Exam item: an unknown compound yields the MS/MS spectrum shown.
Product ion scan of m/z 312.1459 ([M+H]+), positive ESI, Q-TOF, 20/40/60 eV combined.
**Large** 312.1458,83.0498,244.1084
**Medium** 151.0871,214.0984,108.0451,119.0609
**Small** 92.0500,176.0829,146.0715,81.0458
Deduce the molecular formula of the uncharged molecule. C16H17N5O2
Moieties: pyridine, pyrazole
Any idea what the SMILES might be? Cc1cccnc1-c1nnc(C2OCCC2Cn2cccn2)o1
